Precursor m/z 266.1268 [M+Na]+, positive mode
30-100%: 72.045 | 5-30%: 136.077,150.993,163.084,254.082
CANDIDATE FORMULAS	C6H19ClFN7 (+0.5 ppm), C14H17N3O (+1.7 ppm), C11H18FN3O2 (-3.0 ppm), C13H22ClNO (-5.8 ppm), C9H17F4N3 (+7.1 ppm); 8 CHNOPSFCl formulas within 10 ppm
FORMULA	C14H17N3O
PRECURSOR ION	C14H17N3NaO+
FRAGMENTS	136.077 C8H10NO+, 72.045 C3H6NO+
SMILES	CCN(C(=O)CCn1cccn1)c1ccccc1
INSTRUMENT	Bruker timsTOF Pro 2
COLLISION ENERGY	60 eV
CCS	231.4
